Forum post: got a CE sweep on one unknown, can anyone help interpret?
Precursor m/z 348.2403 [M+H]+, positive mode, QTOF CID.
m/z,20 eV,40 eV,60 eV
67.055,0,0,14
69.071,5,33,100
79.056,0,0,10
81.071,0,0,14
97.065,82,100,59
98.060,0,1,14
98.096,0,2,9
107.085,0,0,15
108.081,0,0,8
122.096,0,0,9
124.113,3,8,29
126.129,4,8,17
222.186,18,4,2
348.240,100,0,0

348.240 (C18H30N5O2+) is most intense at low collision energy but is overtaken by 69.071 (C5H9+) at high collision energy.
Fragments: 222.186 C14H24NO+; 126.129 C8H16N+; 124.113 C8H14N+; 107.085 C8H11+; 98.060 C5H8NO+; 97.065 C6H9O+; 81.071 C6H9+; 79.056 C6H7+
Formula: C18H29N5O2
Smiles: CCC1(C(=O)N2CCC(NC(=O)Cn3ccnn3)CC(C)(C)C2)CC1
Name: N-[1-(1-ethylcyclopropanecarbonyl)-6,6-dimethylazepan-4-yl]-2-(1H-1,2,3-triazol-1-yl)acetamide
